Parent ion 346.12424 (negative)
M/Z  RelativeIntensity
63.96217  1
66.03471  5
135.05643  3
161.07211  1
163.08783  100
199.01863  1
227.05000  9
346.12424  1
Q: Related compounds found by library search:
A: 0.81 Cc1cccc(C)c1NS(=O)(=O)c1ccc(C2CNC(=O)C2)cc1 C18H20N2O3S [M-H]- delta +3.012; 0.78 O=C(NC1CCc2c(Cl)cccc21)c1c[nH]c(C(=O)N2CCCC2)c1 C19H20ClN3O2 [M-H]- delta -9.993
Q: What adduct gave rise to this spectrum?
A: [M-H]-
Q: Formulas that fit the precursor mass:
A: C14H20ClF2N5O (-2.7 ppm), C11H20F3N3O6 (+3.2 ppm), C17H21N3O3S (+3.3 ppm); 33 CHNOPSFCl formulas within 5 ppm
Q: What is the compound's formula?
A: C17H21N3O3S
Q: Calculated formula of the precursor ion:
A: C17H20N3O3S-
Q: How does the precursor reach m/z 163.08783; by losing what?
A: C8H9NO2S
Q: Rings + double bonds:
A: 9
Q: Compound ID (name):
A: 2-ETHYL-N-(2-ETHYLPHENYL)-1-OXO-1H,2H,3H,4H-PYRROLO[1,2-A]PYRAZINE-7-SULFONAMIDE
Q: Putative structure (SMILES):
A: CCc1ccccc1NS(=O)(=O)c1cc2n(c1)CCN(CC)C2=O
Q: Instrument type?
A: Orbitrap ID-X
Q: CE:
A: 60% (normalized)
